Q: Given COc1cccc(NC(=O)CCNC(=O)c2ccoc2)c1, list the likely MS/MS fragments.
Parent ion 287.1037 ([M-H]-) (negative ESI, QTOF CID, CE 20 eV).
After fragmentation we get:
[107.0399 20 | 110.0251 429 | 122.0615 420 | 164.0719 69 | 176.0715 999 | 287.1039 746]
